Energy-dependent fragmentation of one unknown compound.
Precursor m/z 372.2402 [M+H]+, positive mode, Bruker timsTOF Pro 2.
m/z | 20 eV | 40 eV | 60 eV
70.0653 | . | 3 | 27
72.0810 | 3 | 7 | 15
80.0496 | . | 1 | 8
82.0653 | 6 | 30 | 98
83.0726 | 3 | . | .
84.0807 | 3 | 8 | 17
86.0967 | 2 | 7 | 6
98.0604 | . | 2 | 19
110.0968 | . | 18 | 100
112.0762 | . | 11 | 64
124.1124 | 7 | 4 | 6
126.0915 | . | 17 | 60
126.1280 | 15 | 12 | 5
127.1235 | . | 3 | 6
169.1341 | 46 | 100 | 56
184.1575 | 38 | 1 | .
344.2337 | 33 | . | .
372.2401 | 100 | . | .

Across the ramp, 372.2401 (C20H30N5O2+) is the base peak at the low end and 110.0968 (C7H12N+) at the high end.
Question: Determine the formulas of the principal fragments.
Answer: 169.1341 C9H17N2O+; 126.1280 C8H16N+; 126.0915 C7H12NO+; 112.0762 C6H10NO+; 110.0968 C7H12N+; 98.0604 C5H8NO+; 84.0807 C5H10N+; 82.0653 C5H8N+
Question: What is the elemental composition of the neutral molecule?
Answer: C20H29N5O2
Question: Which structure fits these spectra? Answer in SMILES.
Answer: COc1ccc(C)c(-c2cn(CC(=O)NC3CCN(C(C)C)CC3)nn2)c1
